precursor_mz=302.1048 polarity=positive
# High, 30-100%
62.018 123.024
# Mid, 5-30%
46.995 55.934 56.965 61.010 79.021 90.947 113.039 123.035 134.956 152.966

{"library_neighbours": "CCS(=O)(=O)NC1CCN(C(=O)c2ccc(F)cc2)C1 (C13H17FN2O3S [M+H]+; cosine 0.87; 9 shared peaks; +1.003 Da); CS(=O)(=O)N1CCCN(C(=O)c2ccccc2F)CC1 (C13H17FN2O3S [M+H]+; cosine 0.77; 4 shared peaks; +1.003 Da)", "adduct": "[M+H]+", "candidate_formulas": "C14H12FN5O2 (+0.1 ppm), C14H20FNOS2 (+1.6 ppm), C11H21F2NO2S2 (-2.2 ppm), C9H15F4N5S (-3.0 ppm), C9H12F5N5O (+4.4 ppm); 16 CHNOPSFCl formulas within 5 ppm", "formula": "C14H12FN5O2", "rdbe": "11", "instrument": "Orbitrap ID-X", "collision_energy": "60% (normalized)"}
